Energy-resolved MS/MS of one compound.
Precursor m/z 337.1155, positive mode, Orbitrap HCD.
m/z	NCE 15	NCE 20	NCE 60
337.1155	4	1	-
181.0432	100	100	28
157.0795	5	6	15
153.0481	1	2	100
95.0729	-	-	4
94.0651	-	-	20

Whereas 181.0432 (C8H9N2OS+) is the most intense fragment under gentle conditions, 153.0481 (C7H9N2S+) prevails under harsh ones.
1. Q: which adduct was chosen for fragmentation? [M+H]+
2. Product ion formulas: 181.0432 C8H9N2OS+, 157.0795 C7H13N2S+, 153.0481 C7H9N2S+
3. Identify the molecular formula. C15H20N4OS2
4. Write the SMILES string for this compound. Cc1cc(C)nc(SCC(=O)Nc2nc(C(C)(C)C)cs2)n1
